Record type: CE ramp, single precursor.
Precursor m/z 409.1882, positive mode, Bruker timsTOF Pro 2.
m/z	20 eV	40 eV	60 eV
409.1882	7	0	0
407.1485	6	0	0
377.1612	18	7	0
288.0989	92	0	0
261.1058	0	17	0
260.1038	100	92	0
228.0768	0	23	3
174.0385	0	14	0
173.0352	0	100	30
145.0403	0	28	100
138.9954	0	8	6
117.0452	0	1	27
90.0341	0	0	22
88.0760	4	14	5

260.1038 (C13H14N3O3+) rules the low-energy spectrum, and 145.0403 (C8H5N2O+) rules the high-energy one.
adduct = [M+H]+
fragments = 377.1612 C21H21N4O3+, 288.0989 C14H14N3O4+, 260.1038 C13H14N3O3+, 228.0768 C12H10N3O2+, 173.0352 C9H5N2O2+, 145.0403 C8H5N2O+, 117.0452 C7H5N2+, 88.0760 C4H10NO+
formula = C22H24N4O4
smiles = COCCN(CC(=O)Nc1cccc(C)c1C)C(=O)c1n[nH]c(=O)c2ccccc12
name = N-(2,3-dimethylphenyl)-2-[N-(2-methoxyethyl)-1-(4-oxo-3,4-dihydrophthalazin-1-yl)formamido]acetamide
